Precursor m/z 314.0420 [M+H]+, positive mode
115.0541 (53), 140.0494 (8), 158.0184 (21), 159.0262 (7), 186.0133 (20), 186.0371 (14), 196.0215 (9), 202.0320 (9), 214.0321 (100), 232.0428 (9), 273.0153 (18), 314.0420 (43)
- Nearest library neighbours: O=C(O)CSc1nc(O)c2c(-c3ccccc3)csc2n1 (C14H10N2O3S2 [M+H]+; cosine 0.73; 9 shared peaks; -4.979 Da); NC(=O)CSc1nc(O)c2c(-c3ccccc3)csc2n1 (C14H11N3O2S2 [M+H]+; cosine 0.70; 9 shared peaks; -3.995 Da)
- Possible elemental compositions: C15H11N3OS2 (+1.2 ppm), C10H6F3N7S (-3.3 ppm), C12H9F2N3O3S (+4.6 ppm); 40 CHNOPSFCl formulas within 5 ppm
- Which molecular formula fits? C15H11N3OS2
- Main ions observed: 273.0153 C13H9N2OS2+
- Neutral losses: C2H3N (acetonitrile) to 273.0153
- Top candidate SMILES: CC1=Nn2c(nc3scc(-c4ccccc4)c3c2=O)SC1
- MS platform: Orbitrap ID-X, MSn scans merged into one pseudo-MS2
- Which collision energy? stepped or merged NCE 20/30/40/60
